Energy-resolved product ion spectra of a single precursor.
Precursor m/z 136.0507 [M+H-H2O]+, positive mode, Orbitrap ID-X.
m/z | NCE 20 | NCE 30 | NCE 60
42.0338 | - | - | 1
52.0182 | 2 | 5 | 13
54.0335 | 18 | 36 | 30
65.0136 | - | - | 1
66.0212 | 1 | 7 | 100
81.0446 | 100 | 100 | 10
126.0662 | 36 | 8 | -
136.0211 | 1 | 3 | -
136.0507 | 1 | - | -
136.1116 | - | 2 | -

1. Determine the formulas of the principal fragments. 81.0446 C4H5N2+
2. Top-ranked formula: C6H7N3O2
3. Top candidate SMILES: CNc1cnc(C(=O)O)cn1
